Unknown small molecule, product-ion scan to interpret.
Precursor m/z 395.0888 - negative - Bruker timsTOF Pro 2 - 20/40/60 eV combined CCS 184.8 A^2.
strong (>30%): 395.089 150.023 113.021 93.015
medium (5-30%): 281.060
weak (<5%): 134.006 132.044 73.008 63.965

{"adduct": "[M-H]-", "formula": "C18H18F2N2O4S", "smiles": "O=C(NCc1ccccc1S(=O)(=O)N1CCOCC1)c1cc(F)ccc1F"}
